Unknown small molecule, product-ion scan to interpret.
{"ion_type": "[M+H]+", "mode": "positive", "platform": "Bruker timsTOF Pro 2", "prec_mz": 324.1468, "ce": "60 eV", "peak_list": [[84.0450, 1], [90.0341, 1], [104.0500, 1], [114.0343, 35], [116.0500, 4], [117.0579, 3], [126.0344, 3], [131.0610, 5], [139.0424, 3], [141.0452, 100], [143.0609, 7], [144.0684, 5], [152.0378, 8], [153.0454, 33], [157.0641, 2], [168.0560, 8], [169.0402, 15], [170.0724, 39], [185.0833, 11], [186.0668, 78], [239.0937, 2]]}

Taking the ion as [M+H]+, the neutral mass is 324.1468 - 1.0073 = 323.1395 Da.
Of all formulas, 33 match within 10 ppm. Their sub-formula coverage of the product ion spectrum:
C14H18FN5O3 +0.5 ppm, 84%
C15H22N3O3P -1.1 ppm, 81%
C17H17N5O2 +4.0 ppm, 100%
C14H21N5O2S -6.4 ppm, 84%
C12H15F2N9 -7.2 ppm, 74%
Fragment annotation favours C17H17N5O2, with a +4.0 ppm error and RDBE of 12.
Here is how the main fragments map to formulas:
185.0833 C10H9N4+, loss of C7H9NO2
170.0724 C10H8N3+, loss of C7H10N2O2
168.0560 C10H6N3+, loss of C7H12N2O2
144.0684 C9H8N2+, loss of C8H10N3O2
143.0609 C9H7N2+, loss of C8H11N3O2
141.0452 C9H5N2+, loss of C8H13N3O2
126.0344 C9H4N+, loss of C8H14N4O2
Possible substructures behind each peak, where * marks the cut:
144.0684 *c1cc(N)nc2ccccc12
143.0609 *c1cc(N)nc2ccccc12
141.0452 *c1cc(N)nc2ccccc12
126.0344 *c1cc(*)c2ccccc2n1
Confirmed: CCN1CC(c2nc(-c3cc(N)nc4ccccc34)no2)CC1=O (C17H17N5O2).
